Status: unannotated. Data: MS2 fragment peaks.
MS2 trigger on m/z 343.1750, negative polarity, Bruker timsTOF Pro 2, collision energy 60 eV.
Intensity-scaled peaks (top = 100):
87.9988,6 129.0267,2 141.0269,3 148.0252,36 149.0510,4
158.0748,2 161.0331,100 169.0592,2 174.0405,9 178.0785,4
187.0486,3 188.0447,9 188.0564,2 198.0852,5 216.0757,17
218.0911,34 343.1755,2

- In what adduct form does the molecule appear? [M-H]-
- Neutral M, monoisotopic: 344.1824
- Elemental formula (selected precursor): C16H22F3N4O-
- How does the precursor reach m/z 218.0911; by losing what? C7H11NO
- Identify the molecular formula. C16H23F3N4O
- What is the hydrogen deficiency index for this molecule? 6
- Canonical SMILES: CN(C(=O)N1CCCC(c2ncc(C(F)(F)F)[nH]2)C1)C1CCCC1
